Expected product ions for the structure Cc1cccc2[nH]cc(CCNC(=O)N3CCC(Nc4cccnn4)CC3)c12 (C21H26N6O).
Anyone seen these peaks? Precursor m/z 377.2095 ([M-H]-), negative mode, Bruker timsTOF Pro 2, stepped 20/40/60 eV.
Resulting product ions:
94.0412 | 11; 177.1147 | 71; 199.0868 | 4; 377.2092 | 100
Collision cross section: 202.6
